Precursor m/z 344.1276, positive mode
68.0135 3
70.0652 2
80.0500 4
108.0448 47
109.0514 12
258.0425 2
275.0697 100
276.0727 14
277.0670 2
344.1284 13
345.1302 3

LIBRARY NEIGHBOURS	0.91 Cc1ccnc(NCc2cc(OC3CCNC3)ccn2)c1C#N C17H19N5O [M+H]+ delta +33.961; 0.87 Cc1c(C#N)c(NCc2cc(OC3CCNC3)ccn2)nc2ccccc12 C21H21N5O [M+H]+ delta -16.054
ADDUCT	[M+H]+
NEUTRAL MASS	343.1200
CANDIDATE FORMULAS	C17H18ClN5O (+1.0 ppm), C12H23FNO7P (+2.1 ppm), C17H20F3NOS (-4.2 ppm), C11H25N3O5S2 (-9.4 ppm); 68 CHNOPSFCl formulas within 10 ppm
FORMULA	C17H18ClN5O
PRECURSOR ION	C17H19ClN5O+
FRAGMENTS	275.0697 C13H12ClN4O+; 108.0448 C6H6NO+; 80.0500 C5H6N+
RDBE	11
SMILES	c1(CNc2ncc(Cl)c(C)c2C#N)cc(OC2CCNC2)ccn1
INSTRUMENT	Bruker timsTOF Pro 2
COLLISION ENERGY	20/40/60 eV combined
CCS	188.8
